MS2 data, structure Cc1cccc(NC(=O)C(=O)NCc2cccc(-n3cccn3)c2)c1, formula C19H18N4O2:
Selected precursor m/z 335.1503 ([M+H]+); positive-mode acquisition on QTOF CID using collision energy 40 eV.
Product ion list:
# High [over 30%]
157.077
# Mid [5 to 30%]
130.066	156.069
# Low [up to 5%]
89.039	103.055	108.081	117.057	200.082
